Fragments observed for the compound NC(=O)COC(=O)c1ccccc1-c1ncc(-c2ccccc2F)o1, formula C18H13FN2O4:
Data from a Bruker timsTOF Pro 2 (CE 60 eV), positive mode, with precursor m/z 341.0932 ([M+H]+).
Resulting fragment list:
short [below 5%]: 211.0558, 209.0640 [C14H8FN+], 134.0409 [C8H5FN+], 123.0247
medium [5-30%]: 190.0653 [C14H8N+], 183.0611, 76.0308 [C6H4+]
tall [above 30% of base peak]: 104.0260 [C7H4O+]
CCS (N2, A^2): 174.5
